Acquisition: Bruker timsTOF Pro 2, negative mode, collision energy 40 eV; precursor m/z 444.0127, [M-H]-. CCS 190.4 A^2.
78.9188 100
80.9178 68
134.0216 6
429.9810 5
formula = C17H20BrNO6S
smiles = COc1ccc(CNS(=O)(=O)c2cc(OC)c(OC)cc2Br)cc1OC
